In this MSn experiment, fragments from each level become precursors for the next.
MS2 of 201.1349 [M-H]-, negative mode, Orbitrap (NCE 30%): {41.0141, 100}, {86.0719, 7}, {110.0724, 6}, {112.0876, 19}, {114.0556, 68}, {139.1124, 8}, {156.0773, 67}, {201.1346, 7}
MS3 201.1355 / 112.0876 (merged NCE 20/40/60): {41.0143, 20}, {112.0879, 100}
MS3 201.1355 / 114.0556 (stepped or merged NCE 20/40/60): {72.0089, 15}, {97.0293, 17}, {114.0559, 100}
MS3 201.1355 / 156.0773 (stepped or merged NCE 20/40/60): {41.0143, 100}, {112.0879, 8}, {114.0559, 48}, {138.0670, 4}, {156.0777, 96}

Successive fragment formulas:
C8H17N4O2-, minus C3H7NO2 gives C5H10N3-
C8H17N4O2-, minus C3H9N3 gives C5H8NO2-
C8H17N4O2-, minus C2H7N gives C6H10N3O2-
Q: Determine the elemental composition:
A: C8H18N4O2
Q: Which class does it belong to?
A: Amino acids, peptides, and analogues
Q: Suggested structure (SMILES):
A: CN(C)C(N)=NCCCC(N)C(=O)O
Q: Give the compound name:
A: (2S)-2-amino-5-[(N,N-dimethylcarbamimidoyl)amino]pentanoic acid
Q: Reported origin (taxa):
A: Vicia faba, Caenorhabditis elegans
